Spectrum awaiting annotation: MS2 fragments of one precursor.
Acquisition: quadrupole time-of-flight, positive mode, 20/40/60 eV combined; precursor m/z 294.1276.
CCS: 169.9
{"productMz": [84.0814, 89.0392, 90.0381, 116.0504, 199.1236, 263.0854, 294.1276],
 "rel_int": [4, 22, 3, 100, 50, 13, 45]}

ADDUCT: [M+H]+
NEUTRAL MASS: 293.1198
PRECURSOR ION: C14H20N3O2S+
FRAGMENTS: 263.0854 C13H15N2O2S+; 116.0504 C8H6N+; 89.0392 C7H5+; 84.0814 C5H10N+
NEUTRAL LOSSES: CH5N (methylamine) to 263.0854
DIAGNOSTIC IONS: 84.0814 = tetrahydropyridinium (piperidine type)
FORMULA: C14H19N3O2S
RDBE: 7
GROUPS: secondary amine; nitrile; sulfonamide; benzene ring; piperidine
SMILES: N1(S(=O)(=O)Cc2cccc(C#N)c2)CCCC(NC)C1
